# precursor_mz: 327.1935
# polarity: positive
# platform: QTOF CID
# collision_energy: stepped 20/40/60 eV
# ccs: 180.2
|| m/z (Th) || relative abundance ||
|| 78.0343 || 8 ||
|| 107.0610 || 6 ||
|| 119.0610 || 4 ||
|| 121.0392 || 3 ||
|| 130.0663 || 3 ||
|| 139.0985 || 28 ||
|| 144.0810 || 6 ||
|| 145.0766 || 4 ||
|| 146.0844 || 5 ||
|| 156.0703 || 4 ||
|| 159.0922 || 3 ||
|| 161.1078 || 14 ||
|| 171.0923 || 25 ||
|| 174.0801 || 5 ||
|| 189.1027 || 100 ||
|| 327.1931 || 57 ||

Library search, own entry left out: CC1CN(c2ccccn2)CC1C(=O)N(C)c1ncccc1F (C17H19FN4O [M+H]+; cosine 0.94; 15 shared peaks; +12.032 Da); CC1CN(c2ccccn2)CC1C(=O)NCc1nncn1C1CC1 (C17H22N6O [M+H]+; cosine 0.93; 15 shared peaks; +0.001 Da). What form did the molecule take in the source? [M+H]+. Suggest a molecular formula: C17H22N6O. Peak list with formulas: 189.1027 C11H13N2O+; 171.0923 C11H11N2+; 139.0985 C6H11N4+. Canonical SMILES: Cc1nnc(NC(=O)C2CN(c3ccccn3)CC2C)n1C1CC1.
